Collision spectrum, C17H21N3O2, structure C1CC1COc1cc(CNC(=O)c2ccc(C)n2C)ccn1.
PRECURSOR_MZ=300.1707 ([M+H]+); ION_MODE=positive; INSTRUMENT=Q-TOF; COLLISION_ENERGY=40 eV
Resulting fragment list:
80.050;121 C5H6N+
81.058;97 C5H7N+
94.065;51 C6H8N+
96.082;1000 C6H10N+
108.082;133 C7H10N+
122.061;992 C7H8NO+
123.056;82 C6H7N2O+
151.050;85 C7H7N2O2+
Ion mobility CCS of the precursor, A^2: 175.9
